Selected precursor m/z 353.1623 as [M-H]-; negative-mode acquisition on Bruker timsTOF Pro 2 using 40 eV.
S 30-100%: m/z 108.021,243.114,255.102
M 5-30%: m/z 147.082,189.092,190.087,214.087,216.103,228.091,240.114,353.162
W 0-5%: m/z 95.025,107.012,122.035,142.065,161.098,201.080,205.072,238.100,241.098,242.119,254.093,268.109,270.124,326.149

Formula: C19H22N4O3
Precursor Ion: C19H21N4O3-
Smiles: O=C(Cn1cc(NC(=O)c2cccc(C3CCOC3)c2)cn1)NC1CC1
